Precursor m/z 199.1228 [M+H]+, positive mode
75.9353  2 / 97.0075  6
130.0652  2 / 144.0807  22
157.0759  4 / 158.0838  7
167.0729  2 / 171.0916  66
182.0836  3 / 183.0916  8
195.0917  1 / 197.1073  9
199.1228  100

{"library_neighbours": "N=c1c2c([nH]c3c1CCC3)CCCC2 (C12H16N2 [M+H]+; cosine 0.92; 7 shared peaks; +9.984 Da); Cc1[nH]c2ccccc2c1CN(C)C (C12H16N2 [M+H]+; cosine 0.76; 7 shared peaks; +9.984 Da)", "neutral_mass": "198.1157", "candidate_formulas": "C13H14N2 (-0.9 ppm)", "formula": "C13H14N2", "neutral_losses": "C2H4 (ethylene) to 171.0916", "class": "Quinolines and derivatives / Benzoquinolines", "smiles": "Nc1c2c(nc3ccccc13)CCCC2", "name": "Tacrine", "instrument": "Orbitrap ID-X", "collision_energy": "60% (normalized)"}
